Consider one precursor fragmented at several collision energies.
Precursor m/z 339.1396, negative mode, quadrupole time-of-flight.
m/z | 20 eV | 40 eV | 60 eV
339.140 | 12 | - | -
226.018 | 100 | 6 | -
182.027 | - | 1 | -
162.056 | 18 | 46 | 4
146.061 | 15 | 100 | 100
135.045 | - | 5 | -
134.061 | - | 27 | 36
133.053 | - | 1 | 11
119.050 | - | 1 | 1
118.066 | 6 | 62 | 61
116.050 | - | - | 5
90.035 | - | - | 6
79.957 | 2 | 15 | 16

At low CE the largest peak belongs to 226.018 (C9H8NO4S-); by high CE, 146.061 (C9H8NO-) is largest.
Q: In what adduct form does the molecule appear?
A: [M-H]-
Q: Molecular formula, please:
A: C16H24N2O4S
Q: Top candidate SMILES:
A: CN(C1CCCCC1)S(=O)(=O)Nc1cccc(CCC(=O)O)c1
